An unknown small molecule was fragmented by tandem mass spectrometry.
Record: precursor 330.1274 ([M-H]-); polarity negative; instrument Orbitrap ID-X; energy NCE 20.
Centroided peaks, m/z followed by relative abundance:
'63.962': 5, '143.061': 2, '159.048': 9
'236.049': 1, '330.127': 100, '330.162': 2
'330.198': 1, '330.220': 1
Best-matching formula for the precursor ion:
C17H20N3O2S-
Which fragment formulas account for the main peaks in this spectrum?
159.048 C7H11O2S-, 63.962 O2S-
m/z 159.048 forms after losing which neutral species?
C10H9N3
Formula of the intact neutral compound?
C17H21N3O2S
Sum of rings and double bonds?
9
Q: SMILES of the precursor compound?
O=S(=O)(CC1CC2(CC2)C1)NCc1ccccc1-n1ccnc1
